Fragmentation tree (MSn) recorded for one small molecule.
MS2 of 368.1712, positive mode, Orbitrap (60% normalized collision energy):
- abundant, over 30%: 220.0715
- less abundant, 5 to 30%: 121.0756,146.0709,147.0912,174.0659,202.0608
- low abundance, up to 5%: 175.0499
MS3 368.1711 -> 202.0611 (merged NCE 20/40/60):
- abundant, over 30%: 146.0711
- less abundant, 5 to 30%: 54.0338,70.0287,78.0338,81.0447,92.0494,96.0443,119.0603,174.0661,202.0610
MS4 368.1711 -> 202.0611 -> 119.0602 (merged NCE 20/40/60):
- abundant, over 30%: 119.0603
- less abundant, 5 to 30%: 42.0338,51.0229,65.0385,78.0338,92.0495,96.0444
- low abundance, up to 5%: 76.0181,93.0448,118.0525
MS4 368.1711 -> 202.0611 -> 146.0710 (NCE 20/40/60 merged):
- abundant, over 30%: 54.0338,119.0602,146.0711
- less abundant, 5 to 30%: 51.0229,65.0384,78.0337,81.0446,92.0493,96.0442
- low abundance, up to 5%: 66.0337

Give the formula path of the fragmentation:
C19H22N5O3+ -(C9H14N2O)-> C10H8N3O2+ -(C3HNO2)-> C7H7N2+
C19H22N5O3+ -(C9H14N2O)-> C10H8N3O2+ -(C2O2)-> C8H8N3+
ADDUCT	[M+H]+
FORMULA	C19H21N5O3
SMILES	CCOC(=O)c1c(C)oc2ncnc(N3CCN(c4ccccn4)CC3)c12
NAME	ETHYL 6-METHYL-4-[4-(PYRIDIN-2-YL)PIPERAZIN-1-YL]FURO[2,3-D]PYRIMIDINE-5-CARBOXYLATE
